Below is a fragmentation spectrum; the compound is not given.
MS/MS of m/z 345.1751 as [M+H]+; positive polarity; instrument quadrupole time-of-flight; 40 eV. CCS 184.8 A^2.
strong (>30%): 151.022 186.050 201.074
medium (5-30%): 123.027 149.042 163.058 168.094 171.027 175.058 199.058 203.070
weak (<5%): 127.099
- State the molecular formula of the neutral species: C18H24N4OS
- Best-matching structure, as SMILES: CCn1cnnc1CNC(=O)c1cc(C)ccc1SC1CCCC1
- Compound: 2-(cyclopentylsulfanyl)-N-[(4-ethyl-4H-1,2,4-triazol-3-yl)methyl]-5-methylbenzamide
